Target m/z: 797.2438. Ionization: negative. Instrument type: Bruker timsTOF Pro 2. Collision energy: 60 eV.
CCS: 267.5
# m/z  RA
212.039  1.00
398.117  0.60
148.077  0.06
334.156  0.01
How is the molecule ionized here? [2M-H]-. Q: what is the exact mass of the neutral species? 399.1253. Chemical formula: C20H21N3O4S. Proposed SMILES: CCc1cc(=O)c2cc(NS(=O)(=O)c3cccc(C(=O)N(C)C)c3)ccc2[nH]1.
